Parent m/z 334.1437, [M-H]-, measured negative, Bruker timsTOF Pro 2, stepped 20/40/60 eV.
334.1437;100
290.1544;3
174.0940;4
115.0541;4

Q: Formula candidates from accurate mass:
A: C16H22ClN5O (-0.9 ppm), C21H21NO3 (-3.5 ppm), C17H25N3S2 (+5.9 ppm), C15H27FNO2PS (+7.6 ppm); 42 CHNOPSFCl formulas within 10 ppm
Q: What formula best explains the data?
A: C21H21NO3
Q: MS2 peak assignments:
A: 290.1544 C20H20NO-; 174.0940 C11H12NO-; 115.0541 C9H7-
Q: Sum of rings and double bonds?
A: 12
Q: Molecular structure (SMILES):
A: O=C(O)c1ccc(CC(=O)N(C2CC2)C2CCc3ccccc32)cc1
Q: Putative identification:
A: 4-{[cyclopropyl(2,3-dihydro-1H-inden-1-yl)carbamoyl]methyl}benzoic acid
